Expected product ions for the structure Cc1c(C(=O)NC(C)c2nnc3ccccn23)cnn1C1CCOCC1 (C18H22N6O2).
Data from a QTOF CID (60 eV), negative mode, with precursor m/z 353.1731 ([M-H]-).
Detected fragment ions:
MZ: 65.016 int: 8
MZ: 80.051 int: 22
MZ: 81.046 int: 53 id: C4H5N2-
MZ: 91.031 int: 61 id: C5H3N2-
MZ: 107.060 int: 21 id: C6H7N2-
MZ: 118.042 int: 100 id: C6H4N3-
MZ: 143.050 int: 5
MZ: 144.058 int: 4 id: C8H6N3-
MZ: 172.041 int: 13
Collision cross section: 193.4
